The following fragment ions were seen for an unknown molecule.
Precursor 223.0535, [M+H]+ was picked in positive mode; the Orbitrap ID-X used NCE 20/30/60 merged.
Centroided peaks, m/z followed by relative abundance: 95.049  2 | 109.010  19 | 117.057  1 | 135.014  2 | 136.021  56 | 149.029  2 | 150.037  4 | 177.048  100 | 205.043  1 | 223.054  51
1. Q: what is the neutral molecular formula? C10H10N2O2S
2. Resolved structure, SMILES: CN(CC(=O)O)c1nc2ccccc2s1
